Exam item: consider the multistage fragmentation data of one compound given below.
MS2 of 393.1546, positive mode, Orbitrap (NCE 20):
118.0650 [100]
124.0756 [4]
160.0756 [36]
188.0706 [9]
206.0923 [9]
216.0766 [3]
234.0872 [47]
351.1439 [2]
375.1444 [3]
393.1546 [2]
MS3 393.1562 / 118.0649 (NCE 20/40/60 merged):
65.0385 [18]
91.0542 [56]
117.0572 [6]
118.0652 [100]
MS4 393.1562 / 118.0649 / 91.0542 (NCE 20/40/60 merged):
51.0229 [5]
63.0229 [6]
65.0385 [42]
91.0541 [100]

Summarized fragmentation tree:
C21H21N4O4+, minus C13H13N3O4 gives C8H8N+, minus CHN gives C7H7+
- Adduct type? [M+H]+
- Determine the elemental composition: C21H20N4O4
- SMILES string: COc1ccccc1NC(=O)Cc1noc(C2Cc3ccccc3N2C(C)=O)n1
